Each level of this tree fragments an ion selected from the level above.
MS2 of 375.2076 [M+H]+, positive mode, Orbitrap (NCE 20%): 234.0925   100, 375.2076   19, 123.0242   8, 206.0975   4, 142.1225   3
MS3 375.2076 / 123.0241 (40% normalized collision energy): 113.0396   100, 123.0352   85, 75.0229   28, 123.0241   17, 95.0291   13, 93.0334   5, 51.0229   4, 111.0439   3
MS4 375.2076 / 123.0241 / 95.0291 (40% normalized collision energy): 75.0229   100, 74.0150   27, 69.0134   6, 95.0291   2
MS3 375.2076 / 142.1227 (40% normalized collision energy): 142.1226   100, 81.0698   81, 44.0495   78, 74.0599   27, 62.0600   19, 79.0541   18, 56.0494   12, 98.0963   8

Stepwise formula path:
C21H28FN2O3+, minus C14H24N2O2 gives C7H4FO+, minus CO gives C6H4F+
C21H28FN2O3+, minus C13H12FNO2 gives C8H16NO+
Q: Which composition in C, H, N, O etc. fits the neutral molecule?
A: C21H27FN2O3
Q: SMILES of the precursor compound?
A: O=C(c1ccc(F)cc1)N1CCCC(C(=O)N2CCOC3CCCCC32)C1
